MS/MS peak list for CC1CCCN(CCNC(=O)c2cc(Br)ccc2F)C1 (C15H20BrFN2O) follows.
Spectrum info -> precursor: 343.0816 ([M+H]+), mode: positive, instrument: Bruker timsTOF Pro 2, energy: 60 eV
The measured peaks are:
MZ	relative abundance
243.9782	6
200.9349	100
172.9400	38
100.1125	3
94.0217	8
